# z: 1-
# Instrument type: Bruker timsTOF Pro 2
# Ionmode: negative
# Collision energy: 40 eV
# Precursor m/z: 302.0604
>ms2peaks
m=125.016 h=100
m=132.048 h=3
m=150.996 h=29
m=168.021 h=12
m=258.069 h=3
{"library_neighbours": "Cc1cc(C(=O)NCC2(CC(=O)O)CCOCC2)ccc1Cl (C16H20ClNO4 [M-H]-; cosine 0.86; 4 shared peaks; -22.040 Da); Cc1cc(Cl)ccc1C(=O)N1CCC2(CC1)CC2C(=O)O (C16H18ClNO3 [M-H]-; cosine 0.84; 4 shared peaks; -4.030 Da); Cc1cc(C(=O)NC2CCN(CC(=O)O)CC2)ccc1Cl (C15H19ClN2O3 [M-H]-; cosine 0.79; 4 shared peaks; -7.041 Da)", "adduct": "[M-H]-", "formula": "C16H14ClNO3", "smiles": "Cc1c(NC(=O)Cc2ccc(Cl)cc2)cccc1C(=O)O"}
